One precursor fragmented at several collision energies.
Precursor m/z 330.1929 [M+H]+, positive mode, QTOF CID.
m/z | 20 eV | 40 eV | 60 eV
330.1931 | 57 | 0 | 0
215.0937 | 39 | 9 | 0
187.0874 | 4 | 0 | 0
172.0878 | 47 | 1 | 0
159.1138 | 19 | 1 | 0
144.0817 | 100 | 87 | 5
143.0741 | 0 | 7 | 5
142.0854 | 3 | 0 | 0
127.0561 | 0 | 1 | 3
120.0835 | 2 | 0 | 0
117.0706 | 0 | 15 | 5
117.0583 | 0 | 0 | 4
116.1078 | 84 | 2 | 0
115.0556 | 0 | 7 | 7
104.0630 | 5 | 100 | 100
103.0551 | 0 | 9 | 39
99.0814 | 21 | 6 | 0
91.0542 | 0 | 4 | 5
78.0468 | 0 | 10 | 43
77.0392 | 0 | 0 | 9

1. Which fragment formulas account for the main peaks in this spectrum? 215.0937 C11H11N4O+; 172.0878 C10H10N3+; 159.1138 C7H15N2O2+; 116.1078 C6H14NO+; 104.0630 C8H8+; 103.0551 C8H7+; 99.0814 C6H11O+; 78.0468 C6H6+
2. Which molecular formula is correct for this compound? C17H23N5O2
3. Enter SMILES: CC(NC(=O)NC(C)C1CCOC1)c1ccc(-n2ccnn2)cc1
